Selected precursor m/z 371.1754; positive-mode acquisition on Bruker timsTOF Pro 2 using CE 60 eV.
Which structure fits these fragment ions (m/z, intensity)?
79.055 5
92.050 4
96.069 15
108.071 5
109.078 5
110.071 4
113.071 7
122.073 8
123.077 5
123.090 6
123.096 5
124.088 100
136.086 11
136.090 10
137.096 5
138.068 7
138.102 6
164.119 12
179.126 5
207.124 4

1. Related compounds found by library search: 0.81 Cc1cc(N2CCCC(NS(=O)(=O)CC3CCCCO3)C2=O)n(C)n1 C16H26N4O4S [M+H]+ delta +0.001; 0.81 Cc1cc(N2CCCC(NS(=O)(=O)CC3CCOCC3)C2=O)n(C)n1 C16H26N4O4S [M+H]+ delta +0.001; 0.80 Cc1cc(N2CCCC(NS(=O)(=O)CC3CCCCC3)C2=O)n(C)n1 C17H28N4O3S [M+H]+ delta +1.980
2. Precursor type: [M+H]+
3. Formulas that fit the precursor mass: C16H32ClFN2S2 (+0.5 ppm), C9H23F5N8S (-1.4 ppm), C16H26N4O4S (+1.7 ppm), C19H25F3N2S (-2.5 ppm); 72 CHNOPSFCl formulas within 10 ppm
4. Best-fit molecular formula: C16H26N4O4S
5. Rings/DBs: 6
6. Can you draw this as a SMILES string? Cc1cc(N2CCCC(NS(=O)(=O)CCC3CCCO3)C2=O)n(C)n1
